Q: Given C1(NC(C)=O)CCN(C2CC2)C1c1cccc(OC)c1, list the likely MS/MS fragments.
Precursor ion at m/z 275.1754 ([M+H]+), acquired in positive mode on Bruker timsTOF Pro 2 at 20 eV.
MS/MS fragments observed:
peak_mz;height
70.066;10
159.081;11
164.107;23
176.107;35
204.139;3
206.118;3
216.139;76
218.118;23
275.176;100
Collision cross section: 165.5
